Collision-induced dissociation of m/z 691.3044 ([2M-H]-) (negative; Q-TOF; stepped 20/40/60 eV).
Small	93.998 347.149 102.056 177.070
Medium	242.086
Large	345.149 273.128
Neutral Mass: 346.1562
Formula: C15H26N2O5S
Fragments: 273.128 C12H21N2O3S-; 242.086 C11H16NO3S-; 93.998 CH4NO2S-
Smiles: CN(CCC(=O)O)S(=O)(=O)C1CCCN(C(=O)C2CCCC2)C1
Name: 3-(N-methyl-1-cyclopentanecarbonylpiperidine-3-sulfonamido)propanoic acid
